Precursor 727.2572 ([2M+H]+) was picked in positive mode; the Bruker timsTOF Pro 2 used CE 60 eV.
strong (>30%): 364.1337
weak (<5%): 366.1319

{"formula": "C17H21N3O4S", "rdbe": "9"}
